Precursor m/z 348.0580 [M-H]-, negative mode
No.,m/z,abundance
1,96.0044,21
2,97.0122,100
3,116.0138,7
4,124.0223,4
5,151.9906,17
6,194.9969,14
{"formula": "C16H16ClN3O2S", "smiles": "c1cc(C(=O)NCC)c(NC(=O)c2scnc2C2CC2)cc1Cl", "instrument": "Bruker timsTOF Pro 2", "collision_energy": "60 eV", "ccs": "181.6"}
